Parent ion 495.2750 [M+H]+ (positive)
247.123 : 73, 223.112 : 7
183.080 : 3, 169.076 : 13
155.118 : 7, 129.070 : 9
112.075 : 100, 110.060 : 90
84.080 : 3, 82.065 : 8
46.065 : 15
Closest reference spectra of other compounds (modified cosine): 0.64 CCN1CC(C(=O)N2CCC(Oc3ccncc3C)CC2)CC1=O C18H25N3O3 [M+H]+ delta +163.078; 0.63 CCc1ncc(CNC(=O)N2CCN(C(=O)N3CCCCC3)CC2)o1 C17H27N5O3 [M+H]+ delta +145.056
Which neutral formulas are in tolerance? C15H40ClFN10O3S (-0.2 ppm), C28H38ClF3N2 (+0.3 ppm), C31H34N4O2 (-0.9 ppm); 88 CHNOPSFCl formulas within 5 ppm
Neutral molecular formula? C31H34N4O2
Annotate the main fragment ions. 247.123 C17H15N2+, 112.075 C6H10NO+, 110.060 C6H8NO+
Give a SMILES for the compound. CCC(=C(c1ccc(OCCNCC=CC(=O)N(C)C)cc1)c1ccc2[nH]ncc2c1)c1ccccc1
Which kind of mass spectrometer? Orbitrap ID-X
Energy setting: NCE 30%
